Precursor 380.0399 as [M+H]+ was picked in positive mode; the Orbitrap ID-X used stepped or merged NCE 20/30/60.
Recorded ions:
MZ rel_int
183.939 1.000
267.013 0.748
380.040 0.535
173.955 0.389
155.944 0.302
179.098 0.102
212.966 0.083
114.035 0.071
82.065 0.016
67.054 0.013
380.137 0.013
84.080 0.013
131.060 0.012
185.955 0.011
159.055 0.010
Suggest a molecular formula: C16H15BrFN3O2
Write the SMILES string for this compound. Brc1cncc(C(=O)N2CCC(COc3ccc(F)cn3)C2)c1
